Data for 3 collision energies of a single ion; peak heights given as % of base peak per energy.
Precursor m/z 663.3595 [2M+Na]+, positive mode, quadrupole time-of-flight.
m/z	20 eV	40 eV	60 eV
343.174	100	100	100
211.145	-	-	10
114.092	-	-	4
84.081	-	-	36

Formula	C16H24N4O3
Smiles	c1(CN2CC(OC)CC2C(=O)N2CCCC2)noc(C2CC2)n1
